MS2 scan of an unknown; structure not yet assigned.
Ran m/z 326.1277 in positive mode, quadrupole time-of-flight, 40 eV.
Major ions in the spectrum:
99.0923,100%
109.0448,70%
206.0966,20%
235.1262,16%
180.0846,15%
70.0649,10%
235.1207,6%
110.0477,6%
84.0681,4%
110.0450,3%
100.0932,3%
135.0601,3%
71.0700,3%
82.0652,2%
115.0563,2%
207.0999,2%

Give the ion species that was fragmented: [M+Na]+. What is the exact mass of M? 303.1383. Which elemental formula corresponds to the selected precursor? C16H18FN3NaO2+. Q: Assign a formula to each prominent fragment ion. 235.1262 C13H16FN2O+, 109.0448 C7H6F+, 99.0923 C5H11N2+. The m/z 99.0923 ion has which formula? C5H11N2+. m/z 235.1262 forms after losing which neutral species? C3H2NNaO. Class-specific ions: 109.0448 = fluorobenzyl. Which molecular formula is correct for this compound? C16H18FN3O2. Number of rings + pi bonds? 9. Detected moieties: amide, tertiary amine, benzene ring, piperazine, aryl fluoride. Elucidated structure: O=C(Cc1ccccc1F)N1CCN(Cc2ccon2)CC1.
